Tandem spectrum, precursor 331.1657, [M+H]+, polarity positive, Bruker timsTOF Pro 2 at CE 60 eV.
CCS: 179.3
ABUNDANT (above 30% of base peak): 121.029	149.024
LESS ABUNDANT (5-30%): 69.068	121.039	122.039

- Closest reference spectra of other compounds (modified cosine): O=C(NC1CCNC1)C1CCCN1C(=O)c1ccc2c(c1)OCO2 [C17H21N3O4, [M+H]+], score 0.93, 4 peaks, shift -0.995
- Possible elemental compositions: C18H22N2O4 (+1.4 ppm), C14H26F3O3P (+3.8 ppm), C16H21F3N2O2 (+8.8 ppm); 47 CHNOPSFCl formulas within 10 ppm
- Anyone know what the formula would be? C18H22N2O4
- Label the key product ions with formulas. 149.024 C8H5O3+, 121.039 C6H5N2O+, 121.029 C7H5O2+, 69.068 C5H9+
- Single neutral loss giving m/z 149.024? C10H18N2O
- What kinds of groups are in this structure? carboxylic acid, amide, benzene ring, piperazine
- In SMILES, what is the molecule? O=C(O)c1cccc(C(=O)N2CCN(C(=O)C3CCCC3)CC2)c1
